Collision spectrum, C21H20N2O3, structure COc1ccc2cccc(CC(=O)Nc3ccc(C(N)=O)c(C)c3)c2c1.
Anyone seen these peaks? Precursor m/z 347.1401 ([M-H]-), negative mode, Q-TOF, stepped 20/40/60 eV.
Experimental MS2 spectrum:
141.0708 (8), 156.0582 (100), 171.0818 (29), 175.0513 (89), 347.1412 (41)
Collision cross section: 188.4
